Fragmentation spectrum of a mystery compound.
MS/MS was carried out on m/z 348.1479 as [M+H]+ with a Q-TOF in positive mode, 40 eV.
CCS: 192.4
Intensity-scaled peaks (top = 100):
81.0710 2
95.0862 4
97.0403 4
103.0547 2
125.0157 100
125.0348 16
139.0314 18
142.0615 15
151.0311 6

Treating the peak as [M+H]+ leaves a neutral of 348.1479 - 1.0073 = 347.1406 Da.
Elemental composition C18H22ClN3O2 (+1.6 ppm, RDBE 9), picked from 64 formulas within 10 ppm.
Taking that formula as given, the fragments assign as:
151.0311 C9H8Cl+, loss of C9H15N3O2
142.0615 C5H8N3O2+, loss of C13H15Cl
139.0314 C8H8Cl+, loss of C10H15N3O2
125.0348 C5H5N2O2+, loss of C13H18ClN
125.0157 C7H6Cl+, loss of C11H17N3O2; chlorobenzyl
97.0403 C4H5N2O+, loss of C14H18ClNO
95.0862 C7H11+, loss of C11H12ClN3O2
Possible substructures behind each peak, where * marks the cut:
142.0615 *NC(=O)Cc1nnc(C)o1
125.0348 *C(=O)Cc1nnc(C)o1
125.0157 *C(*)c1cccc(Cl)c1
97.0403 *Cc1nnc(C)o1
The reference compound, Cc1nnc(CC(=O)NC(c2cccc(Cl)c2)C2CCCCC2)o1, has the formula C18H22ClN3O2.
